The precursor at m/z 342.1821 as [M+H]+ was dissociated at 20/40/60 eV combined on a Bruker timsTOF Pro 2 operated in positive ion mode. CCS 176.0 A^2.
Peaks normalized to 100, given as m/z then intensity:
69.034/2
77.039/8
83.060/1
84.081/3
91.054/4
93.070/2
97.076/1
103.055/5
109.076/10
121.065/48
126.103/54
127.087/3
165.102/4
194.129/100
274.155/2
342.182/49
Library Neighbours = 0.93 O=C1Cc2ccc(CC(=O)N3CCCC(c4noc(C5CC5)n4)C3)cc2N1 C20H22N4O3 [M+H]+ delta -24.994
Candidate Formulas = C19H23N3O3 (+2.6 ppm), C16H27ClF3NO (+4.4 ppm), C19H23F4N (-5.4 ppm), C24H23NO (-9.2 ppm), C9H27N9OS2 (-9.3 ppm); 41 CHNOPSFCl formulas within 10 ppm
Formula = C19H23N3O3
Smiles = Cc1ccc(CC(=O)N2CCCC(c3noc(C4CC4)n3)C2)cc1O
